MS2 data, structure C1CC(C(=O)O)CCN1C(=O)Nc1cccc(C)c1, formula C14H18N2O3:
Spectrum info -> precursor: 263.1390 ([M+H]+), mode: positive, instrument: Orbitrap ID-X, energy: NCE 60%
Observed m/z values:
large (>30%): m/z 56.049 [C3H6N+] / 67.054 [C5H7+] / 84.080 [C5H10N+] / 112.075 [C6H10NO+]
medium (5-30%): m/z 42.034 [C2H4N+] / 55.054 [C4H7+] / 68.049 [C4H6N+] / 91.054 [C7H7+] / 94.065 [C6H8N+] / 106.065 [C7H8N+] / 110.060 [C6H8NO+]
small (<5%): m/z 41.038 [C3H5+] / 65.038 [C5H5+] / 69.033 [C4H5O+] / 69.069 [C5H9+] / 82.065 [C5H8N+] / 84.044 [C4H6NO+] / 95.049 [C6H7O+] / 109.064 / 130.086 [C6H12NO2+]
